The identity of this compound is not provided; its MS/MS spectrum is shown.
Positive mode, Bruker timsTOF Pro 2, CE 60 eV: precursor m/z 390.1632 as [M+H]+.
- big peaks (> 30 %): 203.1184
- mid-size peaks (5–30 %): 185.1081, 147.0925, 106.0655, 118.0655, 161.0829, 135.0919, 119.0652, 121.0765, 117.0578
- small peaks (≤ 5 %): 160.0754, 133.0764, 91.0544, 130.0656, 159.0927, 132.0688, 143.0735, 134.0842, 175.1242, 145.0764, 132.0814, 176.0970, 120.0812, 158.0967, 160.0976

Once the [M+H]+ adduct is accounted for, M = 390.1632 - 1.0073 = 389.1559 Da.
Elemental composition C20H21F2N3O3 (+2.1 ppm, RDBE 11), picked from 102 formulas within 10 ppm.
Product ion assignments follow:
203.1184 C12H15N2O+, loss of C8H7F2NO2
185.1081 C9H14FN2O+, loss of C11H8FNO2
161.0829 C10H11NO+, loss of C10H11F2N2O2
160.0754 C10H10NO+, loss of C10H12F2N2O2
135.0919 C8H11N2+, loss of C12H11F2NO3
121.0765 C7H9N2+, loss of C13H13F2NO3
118.0655 C8H8N+, loss of C12H14F2N2O3
117.0578 C8H7N+, loss of C12H15F2N2O3
106.0655 C7H8N+, loss of C13H14F2N2O3
The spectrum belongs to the C20H21F2N3O3 compound CC(Nc1cccc(N2CCCC2=O)c1)C(=O)Nc1ccccc1OC(F)F.
